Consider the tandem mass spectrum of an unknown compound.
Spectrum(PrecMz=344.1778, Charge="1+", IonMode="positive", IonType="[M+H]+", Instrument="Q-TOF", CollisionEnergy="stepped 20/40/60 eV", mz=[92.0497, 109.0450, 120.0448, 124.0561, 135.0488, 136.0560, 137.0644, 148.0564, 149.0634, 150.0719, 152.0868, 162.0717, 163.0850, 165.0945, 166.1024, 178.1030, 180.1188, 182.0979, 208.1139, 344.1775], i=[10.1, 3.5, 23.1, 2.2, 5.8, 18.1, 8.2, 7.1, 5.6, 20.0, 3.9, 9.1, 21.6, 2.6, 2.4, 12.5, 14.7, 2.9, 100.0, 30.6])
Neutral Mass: 343.1696
Precursor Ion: C19H23FN3O2+
Fragments: 208.1139 C12H15FNO+; 163.0850 C9H11N2O+; 120.0448 C7H6NO+
Formula: C19H22FN3O2
Rdbe: 10
Groups: amide, aniline nitrogen, benzene ring, pyridine, morpholine, aryl fluoride
Smiles: Cc1cncc(C(=O)NC(C)c2cc(F)ccc2N2CCOCC2)c1
